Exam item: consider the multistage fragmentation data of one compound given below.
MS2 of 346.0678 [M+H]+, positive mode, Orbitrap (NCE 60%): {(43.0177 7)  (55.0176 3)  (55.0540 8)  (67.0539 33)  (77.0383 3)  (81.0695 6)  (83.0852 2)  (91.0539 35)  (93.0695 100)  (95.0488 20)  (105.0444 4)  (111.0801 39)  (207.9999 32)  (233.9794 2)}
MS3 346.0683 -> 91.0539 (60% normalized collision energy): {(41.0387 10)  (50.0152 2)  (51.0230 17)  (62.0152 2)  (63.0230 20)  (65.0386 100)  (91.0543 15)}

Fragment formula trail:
C16H16N3O2S2+ -(C9H9N3O2S2)-> C7H7+
formula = C16H15N3O2S2
smiles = c1cc2scnc2c2sc(NC(=O)C3OCC4CCCC43)nc12
